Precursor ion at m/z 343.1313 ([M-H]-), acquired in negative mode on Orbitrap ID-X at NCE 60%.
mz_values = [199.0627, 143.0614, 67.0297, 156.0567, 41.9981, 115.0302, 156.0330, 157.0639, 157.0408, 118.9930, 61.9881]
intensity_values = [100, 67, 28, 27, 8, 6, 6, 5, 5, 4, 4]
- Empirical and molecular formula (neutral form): C19H16N6O
- Characteristic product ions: 41.9981 = cyanate
- Detected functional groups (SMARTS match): amide; benzene ring; imidazole
- Can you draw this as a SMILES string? Cc1nc(-c2cccc(NC(=O)c3ccc(-n4ccnc4)cc3)c2)n[nH]1
